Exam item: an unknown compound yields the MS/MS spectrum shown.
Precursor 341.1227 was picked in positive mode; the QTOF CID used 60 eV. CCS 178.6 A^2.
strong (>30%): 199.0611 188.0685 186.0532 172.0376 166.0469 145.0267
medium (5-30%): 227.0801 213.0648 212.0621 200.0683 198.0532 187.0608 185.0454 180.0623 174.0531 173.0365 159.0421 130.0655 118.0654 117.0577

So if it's [M+H]+, the molecule itself is 341.1227 - 1.0073 = 340.1154 Da.
Accurate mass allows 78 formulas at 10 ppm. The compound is C15H15F3N4O2 (+2.1 ppm, 9 rings plus double bonds).
MS2 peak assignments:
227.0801 C11H10F3N2+, loss of C4H6N2O2
188.0685 C9H9F3N+, loss of C6H7N3O2
186.0532 C9H7F3N+, loss of C6H9N3O2
172.0376 C8H5F3N+, loss of C7H11N3O2
145.0267 C7H4F3+, loss of C8H12N4O2
Identified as 1-(5-methyl-1,2,4-oxadiazole-3-carbonyl)-4-[3-(trifluoromethyl)phenyl]piperazine (C15H15F3N4O2); SMILES: Cc1nc(C(=O)N2CCN(c3cccc(C(F)(F)F)c3)CC2)no1
